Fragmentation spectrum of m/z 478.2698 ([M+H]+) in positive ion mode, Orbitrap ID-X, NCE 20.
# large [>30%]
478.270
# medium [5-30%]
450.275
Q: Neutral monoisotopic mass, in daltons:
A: 477.2628
Q: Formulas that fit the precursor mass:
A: C28H35N3O4 (-0.5 ppm), C25H39ClF3NO2 (+0.8 ppm), C25H36FN3O5 (-2.9 ppm), C31H34F3N (-3.8 ppm); 63 CHNOPSFCl formulas within 5 ppm
Q: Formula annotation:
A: C28H35N3O4
Q: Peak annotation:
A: 450.275 C27H36N3O3+
Q: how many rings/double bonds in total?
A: 13
Q: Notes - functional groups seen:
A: lactam; ketone; tertiary amine; benzene ring; piperidine; piperazine; pyrrolidine
Q: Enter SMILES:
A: CC1(C)CC(=O)c2c(ccc3c2NC(=O)C32CC34CN5CCC(C)C5(CC3C2(C)C)C(=O)N4C)O1
